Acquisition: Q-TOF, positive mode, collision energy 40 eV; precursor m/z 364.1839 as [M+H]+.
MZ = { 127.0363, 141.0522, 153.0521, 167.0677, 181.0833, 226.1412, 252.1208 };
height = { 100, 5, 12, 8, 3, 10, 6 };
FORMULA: C19H23F2N3O2
RDBE: 9
SMILES: Cc1cc(CNC(=O)N2CCC(CCc3ccc(F)cc3F)CC2)no1
NAME: 4-[2-(2,4-difluorophenyl)ethyl]-N-[(5-methyl-1,2-oxazol-3-yl)methyl]piperidine-1-carboxamide
